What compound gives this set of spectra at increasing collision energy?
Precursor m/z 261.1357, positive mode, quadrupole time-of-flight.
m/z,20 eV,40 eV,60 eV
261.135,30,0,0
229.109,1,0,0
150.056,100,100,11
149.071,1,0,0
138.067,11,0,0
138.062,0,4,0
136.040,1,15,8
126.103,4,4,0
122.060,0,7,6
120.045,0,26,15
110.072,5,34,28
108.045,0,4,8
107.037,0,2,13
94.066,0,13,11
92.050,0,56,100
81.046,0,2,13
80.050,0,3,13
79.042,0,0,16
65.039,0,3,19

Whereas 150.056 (C8H8NO2+) is the most intense fragment under gentle conditions, 92.050 (C6H6N+) prevails under harsh ones.
Question: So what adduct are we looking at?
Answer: [M+H]+
Question: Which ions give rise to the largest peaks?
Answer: 150.056 C8H8NO2+, 138.067 C6H8N3O+, 136.040 C7H6NO2+, 120.045 C7H6NO+, 110.072 C5H8N3+, 94.066 C6H8N+, 92.050 C6H6N+, 81.046 C4H5N2+
Question: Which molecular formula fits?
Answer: C13H16N4O2
Question: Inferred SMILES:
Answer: COc1nc(C)ccc1C(=O)N(C)c1ccn(C)n1
